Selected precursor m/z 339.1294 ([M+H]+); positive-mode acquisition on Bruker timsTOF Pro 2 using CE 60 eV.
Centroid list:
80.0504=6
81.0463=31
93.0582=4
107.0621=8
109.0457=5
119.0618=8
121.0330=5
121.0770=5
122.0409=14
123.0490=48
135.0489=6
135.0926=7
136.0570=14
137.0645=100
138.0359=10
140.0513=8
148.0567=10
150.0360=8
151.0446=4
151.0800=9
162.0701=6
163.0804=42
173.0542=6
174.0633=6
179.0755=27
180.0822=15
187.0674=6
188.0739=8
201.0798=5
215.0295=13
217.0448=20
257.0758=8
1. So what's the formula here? C15H19FN4O2S
2. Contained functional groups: aniline nitrogen; sulfonamide; benzene ring; piperidine; pyrazole; aryl fluoride
3. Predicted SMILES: CNS(=O)(=O)c1ccc(N2CCCC(c3ccn[nH]3)C2)c(F)c1
4. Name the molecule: 3-fluoro-N-methyl-4-[3-(1H-pyrazol-5-yl)piperidin-1-yl]benzene-1-sulfonamide
